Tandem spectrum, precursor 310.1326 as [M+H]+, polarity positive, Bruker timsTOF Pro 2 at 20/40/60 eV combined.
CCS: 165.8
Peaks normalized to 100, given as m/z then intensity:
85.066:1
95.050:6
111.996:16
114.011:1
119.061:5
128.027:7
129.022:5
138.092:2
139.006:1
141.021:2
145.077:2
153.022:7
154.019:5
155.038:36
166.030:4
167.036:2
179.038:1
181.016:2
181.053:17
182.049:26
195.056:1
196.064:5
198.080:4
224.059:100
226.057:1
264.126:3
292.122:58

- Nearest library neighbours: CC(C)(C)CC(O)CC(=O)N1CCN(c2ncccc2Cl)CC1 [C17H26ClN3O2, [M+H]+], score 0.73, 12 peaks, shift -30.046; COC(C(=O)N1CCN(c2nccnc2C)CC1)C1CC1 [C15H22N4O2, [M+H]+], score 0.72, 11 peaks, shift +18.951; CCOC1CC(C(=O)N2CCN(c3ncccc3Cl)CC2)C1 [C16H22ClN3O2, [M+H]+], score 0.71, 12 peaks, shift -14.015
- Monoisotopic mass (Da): 309.1244
- Which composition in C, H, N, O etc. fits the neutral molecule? C15H20ClN3O2
- What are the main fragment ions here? 292.122 C15H19ClN3O+; 224.059 C10H11ClN3O+; 182.049 C8H9ClN3+; 181.053 C9H10ClN2+; 155.038 C7H8ClN2+; 153.022 C7H6ClN2+; 111.996 C5H3ClN+; 95.050 C6H7O+
- Which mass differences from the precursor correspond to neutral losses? H2O (water) to 292.122
- Identify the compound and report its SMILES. C1CC1C(C)(O)C(=O)N1CCN(c2ncccc2Cl)CC1
